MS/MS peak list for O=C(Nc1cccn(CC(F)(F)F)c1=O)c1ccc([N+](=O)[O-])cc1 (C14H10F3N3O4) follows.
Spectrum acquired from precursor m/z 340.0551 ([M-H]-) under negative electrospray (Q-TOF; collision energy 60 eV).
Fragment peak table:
101.014; 28 "C6HN2-" / 108.026; 80 / 118.031; 47 / 122.025; 100 "C6H4NO2-" / 150.024; 17 / 161.035; 41 / 177.013; 21 / 180.069; 22 "C12H8N2-" / 190.053; 21 / 198.059; 27 / 210.061; 72 / 226.056; 30
Collision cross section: 172.4
